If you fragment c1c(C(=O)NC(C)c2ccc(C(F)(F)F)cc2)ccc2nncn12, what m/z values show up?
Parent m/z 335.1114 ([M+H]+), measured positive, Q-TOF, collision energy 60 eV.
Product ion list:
# big peaks (over 30%)
118.041
# mid-size peaks (5 to 30%)
163.062 [C7H7N4O+] 93.046 120.057 108.057 146.036 [C7H4N3O+] 81.046
# small peaks (up to 5%)
133.046 119.025 91.030 153.052
